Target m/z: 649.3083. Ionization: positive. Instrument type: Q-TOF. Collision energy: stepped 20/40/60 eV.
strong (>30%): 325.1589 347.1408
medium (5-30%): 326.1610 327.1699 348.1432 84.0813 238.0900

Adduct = [2M+H]+
Neutral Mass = 324.1508
Formula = C16H24N2O3S
Precursor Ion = C32H49N4O6S2+
Fragments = 238.0900 C12H16NO2S+, 84.0813 C5H10N+
Smiles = CCCC(=O)NCc1cccc(S(=O)(=O)N2CCCCC2)c1
Name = N-{[3-(piperidine-1-sulfonyl)phenyl]methyl}butanamide
